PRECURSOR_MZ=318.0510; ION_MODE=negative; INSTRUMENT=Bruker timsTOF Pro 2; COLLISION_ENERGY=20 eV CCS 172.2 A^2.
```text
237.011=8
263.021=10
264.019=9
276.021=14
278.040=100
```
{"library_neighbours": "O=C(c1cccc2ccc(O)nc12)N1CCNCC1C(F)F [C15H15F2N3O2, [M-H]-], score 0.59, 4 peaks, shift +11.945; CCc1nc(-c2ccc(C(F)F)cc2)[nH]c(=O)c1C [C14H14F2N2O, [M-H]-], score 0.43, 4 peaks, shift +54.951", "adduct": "[M-H]-", "formula": "C15H11F2N3OS", "precursor_ion": "C15H10F2N3OS-", "fragments": "278.040 C15H8N3OS-", "rdbe": "11", "smiles": "CC(NC(=O)c1ccc2ncsc2c1)c1c(F)cncc1F"}
